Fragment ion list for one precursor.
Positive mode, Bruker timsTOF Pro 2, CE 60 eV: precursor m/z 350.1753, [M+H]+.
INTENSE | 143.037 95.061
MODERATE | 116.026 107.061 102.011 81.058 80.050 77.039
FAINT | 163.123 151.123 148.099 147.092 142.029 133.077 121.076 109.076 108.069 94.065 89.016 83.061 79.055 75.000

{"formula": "C17H24ClN5O", "smiles": "C1(C)(C)CN(C(=O)Cn2nc(C)c(Cl)c2C)CC1c1cnn(C)c1"}
